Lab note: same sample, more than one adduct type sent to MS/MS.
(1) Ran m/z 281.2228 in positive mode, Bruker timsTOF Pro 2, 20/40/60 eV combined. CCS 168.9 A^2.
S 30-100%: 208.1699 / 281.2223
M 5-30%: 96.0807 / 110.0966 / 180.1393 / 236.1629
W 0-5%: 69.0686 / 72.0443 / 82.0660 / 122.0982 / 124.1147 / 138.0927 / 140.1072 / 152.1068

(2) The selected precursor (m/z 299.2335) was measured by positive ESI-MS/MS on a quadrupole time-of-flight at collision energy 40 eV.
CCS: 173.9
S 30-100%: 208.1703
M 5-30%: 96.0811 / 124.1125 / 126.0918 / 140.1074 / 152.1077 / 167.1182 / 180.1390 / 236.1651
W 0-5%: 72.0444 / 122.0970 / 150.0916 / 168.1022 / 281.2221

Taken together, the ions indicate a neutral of 298.2261 from 281.2228 as [M+H-H2O]+; 298.2262 from 299.2335 as [M+H]+.
Q: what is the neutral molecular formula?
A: C16H30N2O3
Q: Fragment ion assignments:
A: from the [M+H-H2O]+ precursor, 236.1629 C14H22NO2+, 208.1699 C13H22NO+, 180.1393 C11H18NO+, 110.0966 C7H12N+, 96.0807 C6H10N+
Q: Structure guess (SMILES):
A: CN(C)C(=O)CC1(O)CCCN(CCOCC2CCC2)C1
